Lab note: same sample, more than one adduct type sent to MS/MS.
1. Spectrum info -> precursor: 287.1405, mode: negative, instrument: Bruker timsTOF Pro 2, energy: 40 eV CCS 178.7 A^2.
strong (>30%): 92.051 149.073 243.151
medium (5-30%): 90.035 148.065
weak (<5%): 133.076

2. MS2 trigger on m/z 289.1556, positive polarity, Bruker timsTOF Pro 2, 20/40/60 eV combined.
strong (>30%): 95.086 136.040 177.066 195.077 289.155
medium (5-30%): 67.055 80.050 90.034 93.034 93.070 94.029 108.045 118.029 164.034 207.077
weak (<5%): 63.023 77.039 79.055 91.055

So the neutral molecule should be 288.1478 from 287.1405 as [M-H]-; 288.1483 from 289.1556 as [M+H]+.
Give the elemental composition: C16H20N2O3. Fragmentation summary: from the [M-H]- precursor, 243.151 C15H19N2O-; 149.073 C8H9N2O-; 148.065 C8H8N2O-; 92.051 C6H6N-; 90.035 C6H4N-. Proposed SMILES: Cc1nc(C(=O)N(C)CC2CC=CCC2)ccc1C(=O)O.
